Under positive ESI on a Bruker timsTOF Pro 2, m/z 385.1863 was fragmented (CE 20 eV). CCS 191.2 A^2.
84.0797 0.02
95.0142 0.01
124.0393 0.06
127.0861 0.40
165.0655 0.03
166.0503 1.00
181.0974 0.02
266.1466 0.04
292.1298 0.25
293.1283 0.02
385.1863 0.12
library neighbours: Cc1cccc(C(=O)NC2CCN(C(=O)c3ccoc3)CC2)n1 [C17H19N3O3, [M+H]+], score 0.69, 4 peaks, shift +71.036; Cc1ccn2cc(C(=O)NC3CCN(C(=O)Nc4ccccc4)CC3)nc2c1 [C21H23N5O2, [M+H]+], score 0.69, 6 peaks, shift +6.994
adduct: [M+H]+
formula: C20H24N4O4
fragments: 292.1298 C14H18N3O4+; 166.0503 C8H8NO3+; 165.0655 C8H9N2O2+; 127.0861 C6H11N2O+; 124.0393 C6H6NO2+
smiles: O=C(CCNC(=O)c1ccco1)NC1CCN(C(=O)Nc2ccccc2)CC1
